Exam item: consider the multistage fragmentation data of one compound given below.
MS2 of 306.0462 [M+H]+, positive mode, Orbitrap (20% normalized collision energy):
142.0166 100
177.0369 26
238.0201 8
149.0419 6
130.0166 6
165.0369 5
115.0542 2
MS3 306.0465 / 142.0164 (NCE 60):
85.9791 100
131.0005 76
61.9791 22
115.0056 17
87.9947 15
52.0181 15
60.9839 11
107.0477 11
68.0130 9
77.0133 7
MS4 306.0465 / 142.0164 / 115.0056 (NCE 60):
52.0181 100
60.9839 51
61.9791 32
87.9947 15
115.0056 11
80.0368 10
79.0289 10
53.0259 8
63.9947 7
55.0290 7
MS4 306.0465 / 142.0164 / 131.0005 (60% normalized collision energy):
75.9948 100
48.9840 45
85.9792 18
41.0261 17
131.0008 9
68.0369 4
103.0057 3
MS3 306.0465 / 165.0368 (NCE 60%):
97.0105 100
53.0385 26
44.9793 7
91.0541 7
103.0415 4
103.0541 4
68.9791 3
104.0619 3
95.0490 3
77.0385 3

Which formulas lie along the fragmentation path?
C14H13ClN3OS+, minus C9H8OS gives C5H5ClN3+, minus CHN gives C4H4ClN2+
C14H13ClN3OS+, minus C5H4ClN3 gives C9H9OS+
1. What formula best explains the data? C14H12ClN3OS
2. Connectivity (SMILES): Clc1cnc(NCC(c2ccsc2)c2ccco2)nc1
